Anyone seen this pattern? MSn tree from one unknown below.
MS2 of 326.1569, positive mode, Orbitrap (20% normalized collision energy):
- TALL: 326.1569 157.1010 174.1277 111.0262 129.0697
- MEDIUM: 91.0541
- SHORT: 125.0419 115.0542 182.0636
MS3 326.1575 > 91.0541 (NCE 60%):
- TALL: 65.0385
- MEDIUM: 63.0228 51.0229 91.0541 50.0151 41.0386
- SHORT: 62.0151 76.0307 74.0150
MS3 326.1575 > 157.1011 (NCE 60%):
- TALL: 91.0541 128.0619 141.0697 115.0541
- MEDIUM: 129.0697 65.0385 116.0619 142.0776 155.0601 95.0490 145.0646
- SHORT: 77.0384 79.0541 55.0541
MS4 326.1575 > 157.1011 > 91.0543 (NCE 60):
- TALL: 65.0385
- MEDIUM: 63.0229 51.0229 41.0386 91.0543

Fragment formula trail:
C20H24NOS+ -(C13H17NOS)-> C7H7+
C20H24NOS+ -(C8H11NOS)-> C12H13+ -(C5H6)-> C7H7+
adduct	[M+H]+
formula	C20H23NOS
smiles	Cc1ccsc1CCC(=O)N1CC2(CC(c3ccccc3)C2)C1
name	3-(3-methylthiophen-2-yl)-1-{6-phenyl-2-azaspiro[3.3]heptan-2-yl}propan-1-one
